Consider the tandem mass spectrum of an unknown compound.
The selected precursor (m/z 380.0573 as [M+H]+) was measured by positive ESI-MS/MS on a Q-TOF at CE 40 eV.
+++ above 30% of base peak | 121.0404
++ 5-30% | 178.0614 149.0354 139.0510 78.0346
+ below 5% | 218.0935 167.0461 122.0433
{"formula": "C17H15Cl2N3O3", "rdbe": "11", "smiles": "NC(=O)c1ccc(C(=O)N2CCC(Oc3ccc(Cl)c(Cl)c3)C2)nc1"}
